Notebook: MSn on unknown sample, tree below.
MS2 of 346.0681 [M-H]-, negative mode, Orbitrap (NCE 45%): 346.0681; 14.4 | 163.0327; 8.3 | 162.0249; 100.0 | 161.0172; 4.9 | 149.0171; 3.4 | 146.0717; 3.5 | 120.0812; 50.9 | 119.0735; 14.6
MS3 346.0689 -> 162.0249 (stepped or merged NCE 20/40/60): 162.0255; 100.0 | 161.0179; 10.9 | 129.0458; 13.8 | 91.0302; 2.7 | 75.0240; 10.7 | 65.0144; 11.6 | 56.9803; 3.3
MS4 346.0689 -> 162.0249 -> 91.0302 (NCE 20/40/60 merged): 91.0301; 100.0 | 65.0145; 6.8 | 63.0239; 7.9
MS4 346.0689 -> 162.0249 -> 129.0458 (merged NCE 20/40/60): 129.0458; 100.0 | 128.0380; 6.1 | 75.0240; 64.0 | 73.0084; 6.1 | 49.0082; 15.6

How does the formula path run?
C16H16N3O2S2- -(C8H10NO2S)-> C8H6N2S- -(HS)-> C8H5N2-
Q: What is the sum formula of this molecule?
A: C16H17N3O2S2
Q: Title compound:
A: N-(4-ethylphenyl)-2-methyl-5-(1H-pyrazol-5-yl)thiophene-3-sulfonamide
Q: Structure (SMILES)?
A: CCc1ccc(NS(=O)(=O)c2cc(-c3ccn[nH]3)sc2C)cc1
